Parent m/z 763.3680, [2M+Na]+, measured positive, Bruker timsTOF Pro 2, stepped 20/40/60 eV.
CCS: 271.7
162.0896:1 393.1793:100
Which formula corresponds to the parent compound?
C21H26N2O4
Key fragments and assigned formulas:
393.1793 C21H26N2NaO4+
Present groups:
carboxylic acid, amide, benzene ring, piperidine
Enter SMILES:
O=C(O)CCC1CCCCN1C(=O)CCCc1ncc(-c2ccccc2)o1
